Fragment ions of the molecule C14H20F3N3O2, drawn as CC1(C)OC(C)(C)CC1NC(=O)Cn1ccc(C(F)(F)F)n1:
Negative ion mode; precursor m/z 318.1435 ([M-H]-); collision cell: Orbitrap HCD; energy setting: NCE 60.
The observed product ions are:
135.017/13; 129.026/100; 109.020/9; 89.014/17; 82.009/12; 68.995/18
